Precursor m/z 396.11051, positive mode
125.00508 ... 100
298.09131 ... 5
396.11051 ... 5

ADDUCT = [M+H]+
NEUTRAL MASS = 395.1028
FORMULA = C17H16F3N5OS
PRECURSOR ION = C17H17F3N5OS+
FRAGMENTS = 298.09131 C12H11F3N5O+; 125.00508 C6H5OS+
GROUPS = amide, pyridine, piperazine, thiophene, trifluoromethyl
NAME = 1-(5-METHYLTHIOPHENE-2-CARBONYL)-4-[6-(TRIFLUOROMETHYL)-[1,2,4]TRIAZOLO[4,3-A]PYRIDIN-3-YL]PIPERAZINE
SMILES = Cc1ccc(C(=O)N2CCN(c3nnc4ccc(C(F)(F)F)cn34)CC2)s1
INSTRUMENT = Orbitrap ID-X
COLLISION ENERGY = NCE 30%
